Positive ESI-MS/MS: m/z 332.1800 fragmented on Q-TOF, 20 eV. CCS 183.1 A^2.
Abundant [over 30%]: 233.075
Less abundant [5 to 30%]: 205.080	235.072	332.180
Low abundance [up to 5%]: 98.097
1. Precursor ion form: [M+H]+
2. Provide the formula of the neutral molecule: C18H25N3OS
3. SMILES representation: Cc1nc(SC(C)C(=O)N2CCCCCC2)c(C#N)c(C)c1C
